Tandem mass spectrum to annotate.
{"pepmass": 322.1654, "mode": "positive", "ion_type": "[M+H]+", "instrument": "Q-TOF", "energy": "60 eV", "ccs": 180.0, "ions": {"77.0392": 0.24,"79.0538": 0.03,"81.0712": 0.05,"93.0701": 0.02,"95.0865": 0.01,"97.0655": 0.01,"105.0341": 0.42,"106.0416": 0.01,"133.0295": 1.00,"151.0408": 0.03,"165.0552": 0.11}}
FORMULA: C17H23NO5
SMILES: COc1ccc(CNC(=O)CCC2CCCCO2)cc1C(=O)O
